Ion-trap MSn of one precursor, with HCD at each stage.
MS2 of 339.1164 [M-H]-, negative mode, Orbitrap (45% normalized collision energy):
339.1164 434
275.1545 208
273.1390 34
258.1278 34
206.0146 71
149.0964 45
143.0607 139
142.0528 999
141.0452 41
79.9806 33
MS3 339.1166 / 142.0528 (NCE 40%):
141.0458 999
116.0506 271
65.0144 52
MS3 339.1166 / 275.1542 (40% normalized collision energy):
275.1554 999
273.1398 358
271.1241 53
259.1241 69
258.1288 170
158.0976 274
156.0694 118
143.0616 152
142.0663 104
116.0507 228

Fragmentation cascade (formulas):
C19H19N2O2S-, minus C10H13O2S gives C9H6N2-
Which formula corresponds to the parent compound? C19H20N2O2S
Compound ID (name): 2,3,5,6-tetramethyl-N-(quinolin-3-yl)benzene-1-sulfonamide
Propose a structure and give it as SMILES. O=S(=O)(Nc1cnc2ccccc2c1)c1c(C)c(C)cc(C)c1C
